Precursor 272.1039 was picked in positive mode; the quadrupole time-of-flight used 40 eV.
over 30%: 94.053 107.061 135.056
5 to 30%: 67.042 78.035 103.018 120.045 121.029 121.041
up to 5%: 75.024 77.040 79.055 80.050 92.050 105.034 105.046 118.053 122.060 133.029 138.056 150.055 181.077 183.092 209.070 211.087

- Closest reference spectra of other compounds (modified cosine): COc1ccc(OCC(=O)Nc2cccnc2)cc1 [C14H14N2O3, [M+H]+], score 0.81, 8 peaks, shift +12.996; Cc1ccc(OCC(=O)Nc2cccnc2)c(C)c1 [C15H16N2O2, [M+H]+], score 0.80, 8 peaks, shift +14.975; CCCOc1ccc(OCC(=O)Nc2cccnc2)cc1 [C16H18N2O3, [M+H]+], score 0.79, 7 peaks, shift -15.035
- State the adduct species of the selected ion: [M+H]+
- What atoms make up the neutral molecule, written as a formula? C14H13N3O3
- Neutral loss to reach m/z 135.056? C7H7NO2
- Structural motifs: amide, benzene ring, pyridine
- Identify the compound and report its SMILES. c1ccnc(NC(=O)COc2ccc(C(N)=O)cc2)c1
